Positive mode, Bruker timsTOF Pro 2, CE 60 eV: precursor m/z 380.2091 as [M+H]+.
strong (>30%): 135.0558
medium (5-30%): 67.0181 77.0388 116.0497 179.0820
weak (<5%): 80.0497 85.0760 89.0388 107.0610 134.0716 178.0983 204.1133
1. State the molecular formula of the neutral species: C21H25N5O2
2. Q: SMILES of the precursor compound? CC1Cc2c(C(=O)N3CCN(Cc4ccc(C#N)cc4)CC3)n[nH]c2C(C)O1
